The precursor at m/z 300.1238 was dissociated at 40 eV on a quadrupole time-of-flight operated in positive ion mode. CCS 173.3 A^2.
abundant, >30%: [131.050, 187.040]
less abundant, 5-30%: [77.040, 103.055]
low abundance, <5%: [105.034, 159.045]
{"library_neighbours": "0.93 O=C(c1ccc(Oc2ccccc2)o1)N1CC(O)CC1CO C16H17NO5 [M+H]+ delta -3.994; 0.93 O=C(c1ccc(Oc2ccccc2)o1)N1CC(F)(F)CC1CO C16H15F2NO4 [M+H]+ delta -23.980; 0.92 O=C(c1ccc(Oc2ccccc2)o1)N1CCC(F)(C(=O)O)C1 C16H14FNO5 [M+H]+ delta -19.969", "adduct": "[M+H]+", "formula": "C17H17NO4", "fragments": "187.040 C11H7O3+, 131.050 C9H7O+, 77.040 C6H5+", "rdbe": "10", "smiles": "O=C(c1ccc(Oc2ccccc2)o1)N1CC(O)C2(CC2)C1"}
